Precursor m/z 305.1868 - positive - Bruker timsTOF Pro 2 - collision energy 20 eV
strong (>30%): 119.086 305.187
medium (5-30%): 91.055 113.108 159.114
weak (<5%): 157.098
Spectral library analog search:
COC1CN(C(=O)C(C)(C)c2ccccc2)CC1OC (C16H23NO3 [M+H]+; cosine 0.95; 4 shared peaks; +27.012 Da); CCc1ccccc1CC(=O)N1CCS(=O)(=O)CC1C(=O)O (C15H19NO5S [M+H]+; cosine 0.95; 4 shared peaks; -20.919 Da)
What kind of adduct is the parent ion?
[M+H]+
What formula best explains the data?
C17H24N2O3
Peak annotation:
159.114 C7H15N2O2+; 119.086 C9H11+; 113.108 C6H13N2+
Anyone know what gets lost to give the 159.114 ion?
C10H10O
Deduced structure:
CC(C(=O)O)N1CCN(C(=O)C(C)(C)c2ccccc2)CC1
